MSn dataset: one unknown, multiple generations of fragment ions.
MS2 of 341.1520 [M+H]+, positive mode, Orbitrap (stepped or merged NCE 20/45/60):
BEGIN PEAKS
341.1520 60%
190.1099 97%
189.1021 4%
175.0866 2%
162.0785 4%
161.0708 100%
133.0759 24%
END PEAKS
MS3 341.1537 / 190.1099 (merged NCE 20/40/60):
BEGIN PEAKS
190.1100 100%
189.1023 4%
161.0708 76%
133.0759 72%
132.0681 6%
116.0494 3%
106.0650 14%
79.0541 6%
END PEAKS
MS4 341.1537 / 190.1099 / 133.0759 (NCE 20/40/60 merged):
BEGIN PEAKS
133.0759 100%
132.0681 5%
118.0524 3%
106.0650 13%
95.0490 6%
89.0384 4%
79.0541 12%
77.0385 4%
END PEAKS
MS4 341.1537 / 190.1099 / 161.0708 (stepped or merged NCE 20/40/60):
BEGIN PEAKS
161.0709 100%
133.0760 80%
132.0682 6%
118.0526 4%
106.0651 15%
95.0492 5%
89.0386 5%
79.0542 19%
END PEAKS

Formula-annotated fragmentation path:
C16H25N2O4S+, minus C5H11O3S gives C11H14N2O+, minus C3H5O gives C8H9N2+
C16H25N2O4S+, minus C5H11O3S gives C11H14N2O+, minus C2H5 gives C9H9N2O+
Formula	C16H24N2O4S
Smiles	CCN1C(=O)CCc2cc(NS(=O)(=O)CCOC(C)C)ccc21
